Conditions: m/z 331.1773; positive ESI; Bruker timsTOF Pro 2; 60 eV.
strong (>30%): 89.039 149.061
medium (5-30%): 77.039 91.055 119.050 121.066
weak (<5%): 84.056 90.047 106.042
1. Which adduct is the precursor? [M+H]+
2. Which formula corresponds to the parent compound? C17H22N4O3
3. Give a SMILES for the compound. COCc1cccc(C(=O)N2CC(OC)CC2c2nncn2C)c1
